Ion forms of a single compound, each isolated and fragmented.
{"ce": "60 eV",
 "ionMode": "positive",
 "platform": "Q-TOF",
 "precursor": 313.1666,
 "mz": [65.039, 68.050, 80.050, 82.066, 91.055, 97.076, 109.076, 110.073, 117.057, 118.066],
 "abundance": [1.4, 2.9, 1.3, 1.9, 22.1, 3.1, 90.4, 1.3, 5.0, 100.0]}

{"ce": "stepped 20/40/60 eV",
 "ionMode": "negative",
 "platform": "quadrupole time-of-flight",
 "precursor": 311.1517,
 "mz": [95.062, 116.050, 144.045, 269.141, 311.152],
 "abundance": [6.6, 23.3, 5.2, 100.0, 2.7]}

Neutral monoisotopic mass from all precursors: 312.1593 from 313.1666 as [M+H]+, 312.1590 from 311.1517 as [M-H]-.
Molecular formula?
C17H20N4O2
MS2 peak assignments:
from the [M+H]+ precursor, 118.066 C8H8N+, 117.057 C8H7N+, 109.076 C6H9N2+, 97.076 C5H9N2+, 91.055 C7H7+
Q: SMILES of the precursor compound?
CC(=O)N1c2ccccc2CC1C(=O)NCc1cc(C)nn1C
